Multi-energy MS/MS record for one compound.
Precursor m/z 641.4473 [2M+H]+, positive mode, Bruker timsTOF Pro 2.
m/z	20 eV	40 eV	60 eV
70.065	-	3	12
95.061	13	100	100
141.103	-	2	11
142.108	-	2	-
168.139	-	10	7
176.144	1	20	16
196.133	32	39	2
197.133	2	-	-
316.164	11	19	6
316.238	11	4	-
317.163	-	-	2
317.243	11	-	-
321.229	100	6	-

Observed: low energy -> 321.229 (C17H29N4O2+) base peak; high energy -> 95.061 (C5H7N2+) base peak.
What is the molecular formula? C17H28N4O2
Known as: 1-(3,3-dimethylbutanoyl)-N-methyl-N-[(1-methyl-1H-pyrazol-4-yl)methyl]pyrrolidine-2-carboxamide
Structure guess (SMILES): CN(Cc1cnn(C)c1)C(=O)C1CCCN1C(=O)CC(C)(C)C
